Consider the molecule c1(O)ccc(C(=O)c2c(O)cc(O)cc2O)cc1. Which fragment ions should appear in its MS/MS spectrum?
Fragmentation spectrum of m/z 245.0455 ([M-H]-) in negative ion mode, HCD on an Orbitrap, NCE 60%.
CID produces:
pk 93.0340 100
pk 65.0027 49
pk 107.0133 23
pk 63.0235 22
pk 83.0133 20
pk 151.0030 8
pk 41.0028 5
pk 161.0237 3
pk 117.0339 2
